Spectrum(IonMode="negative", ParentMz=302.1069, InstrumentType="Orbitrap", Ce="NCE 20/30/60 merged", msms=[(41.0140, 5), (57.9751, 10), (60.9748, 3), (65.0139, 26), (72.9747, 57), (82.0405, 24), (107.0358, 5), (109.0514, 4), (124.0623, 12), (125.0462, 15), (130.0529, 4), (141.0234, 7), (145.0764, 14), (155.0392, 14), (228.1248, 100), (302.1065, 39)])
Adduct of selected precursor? [M-H]-
Formula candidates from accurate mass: C11H23F2NO2S2 (+1.2 ppm), C14H17N5OS (-4.0 ppm), C15H23Cl2NO (-4.9 ppm); 18 CHNOPSFCl formulas within 5 ppm
Which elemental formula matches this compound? C14H17N5OS
Major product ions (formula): 155.0392 C5H7N4S-, 141.0234 C4H5N4S-, 107.0358 C4H3N4-, 72.9747 C2HOS-, 57.9751 CNS-
Please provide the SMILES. S(CC(=O)NC(C)c1ccccc1)c1nc(N)cc(N)n1
